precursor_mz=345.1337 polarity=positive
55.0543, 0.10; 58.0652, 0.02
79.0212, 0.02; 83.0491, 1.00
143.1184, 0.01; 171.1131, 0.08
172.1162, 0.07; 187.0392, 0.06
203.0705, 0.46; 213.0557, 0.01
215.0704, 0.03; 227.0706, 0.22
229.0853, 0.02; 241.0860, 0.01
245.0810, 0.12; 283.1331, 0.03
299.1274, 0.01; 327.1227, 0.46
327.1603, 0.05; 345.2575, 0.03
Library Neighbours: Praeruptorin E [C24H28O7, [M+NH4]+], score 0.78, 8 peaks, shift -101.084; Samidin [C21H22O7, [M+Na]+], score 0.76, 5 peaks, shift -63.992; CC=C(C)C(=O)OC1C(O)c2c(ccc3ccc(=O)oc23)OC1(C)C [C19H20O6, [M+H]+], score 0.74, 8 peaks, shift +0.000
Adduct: [M+H]+
Formula: C19H20O6
Neutral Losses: H2O (water) to 327.1227
Smiles: CC=C(C)C(=O)OC1c2c(ccc3ccc(=O)oc23)OC(C)(C)C1O
Name: Qianhucoumarin A
Main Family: Apiaceae
Instrument: Orbitrap ID-X
Collision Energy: NCE 15%
